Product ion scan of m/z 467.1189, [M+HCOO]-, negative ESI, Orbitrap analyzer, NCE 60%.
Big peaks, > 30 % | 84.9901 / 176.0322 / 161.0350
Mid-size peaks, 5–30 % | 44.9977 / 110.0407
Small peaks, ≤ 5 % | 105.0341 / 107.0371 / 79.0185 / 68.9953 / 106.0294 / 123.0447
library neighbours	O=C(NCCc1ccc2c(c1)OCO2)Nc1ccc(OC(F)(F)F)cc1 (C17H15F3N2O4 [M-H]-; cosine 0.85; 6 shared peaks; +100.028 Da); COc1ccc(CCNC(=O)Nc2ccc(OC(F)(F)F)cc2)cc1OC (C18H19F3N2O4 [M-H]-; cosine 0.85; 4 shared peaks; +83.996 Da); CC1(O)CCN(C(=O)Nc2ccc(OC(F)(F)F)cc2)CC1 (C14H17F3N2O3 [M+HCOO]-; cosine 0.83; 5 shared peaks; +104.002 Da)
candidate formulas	C19H17F3N4O4 (+1.2 ppm), C23H23N2O2PS (-2.6 ppm), C19H26ClF2O4P (-4.3 ppm); 120 CHNOPSFCl formulas within 5 ppm
formula	C19H17F3N4O4
smiles	O=C(NCCCn1nc(-c2ccco2)ccc1=O)Nc1ccc(OC(F)(F)F)cc1
